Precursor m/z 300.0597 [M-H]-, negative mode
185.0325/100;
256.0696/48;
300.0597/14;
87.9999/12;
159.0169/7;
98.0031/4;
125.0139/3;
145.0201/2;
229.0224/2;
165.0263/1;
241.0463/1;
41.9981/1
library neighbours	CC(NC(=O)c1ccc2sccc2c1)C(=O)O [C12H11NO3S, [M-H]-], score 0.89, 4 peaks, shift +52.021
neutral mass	301.0674
formula	C12H10F3N3O3
precursor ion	C12H9F3N3O3-
fragments	256.0696 C11H9F3N3O-; 185.0325 C8H4F3N2-; 98.0031 C7N-
rdbe	8
smiles	CC(NC(=O)c1ccn2cc(C(F)(F)F)nc2c1)C(=O)O
instrument	Orbitrap ID-X
collision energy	merged NCE 20/30/60
